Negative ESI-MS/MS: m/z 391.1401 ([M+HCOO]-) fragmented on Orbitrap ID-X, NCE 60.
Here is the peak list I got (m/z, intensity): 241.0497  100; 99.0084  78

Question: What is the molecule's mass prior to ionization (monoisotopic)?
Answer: 346.1416
Question: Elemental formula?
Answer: C19H22O6
Question: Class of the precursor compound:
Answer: Aryltetralin lignans / 9,9p-dihydroxyaryltetralin lignans
Question: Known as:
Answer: Isotaxiresinol
Question: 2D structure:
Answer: COc1cc2c(cc1O)C(c1ccc(O)c(O)c1)C(CO)C(CO)C2
Question: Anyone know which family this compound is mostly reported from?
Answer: Taxaceae
